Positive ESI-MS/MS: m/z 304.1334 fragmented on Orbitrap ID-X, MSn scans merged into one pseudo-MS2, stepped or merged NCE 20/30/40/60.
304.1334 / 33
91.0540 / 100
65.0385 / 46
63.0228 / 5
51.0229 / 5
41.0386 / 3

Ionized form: [M+H]+. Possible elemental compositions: C11H19FN5O2P (+0.3 ppm), C20H17NO2 (+0.6 ppm), C15H20F3NS (-2.4 ppm), C11H23ClFNO5 (+4.1 ppm), C10H23FNO6P (+4.7 ppm); 19 CHNOPSFCl formulas within 5 ppm. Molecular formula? C20H17NO2. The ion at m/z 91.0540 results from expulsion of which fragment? C13H11NO2. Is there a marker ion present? 91.0540 = benzyl/tropylium. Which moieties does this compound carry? ketone, benzene ring, pyridine. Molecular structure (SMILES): O=C1CCCc2c1c1ccccc1c(=O)n2Cc1ccccc1.
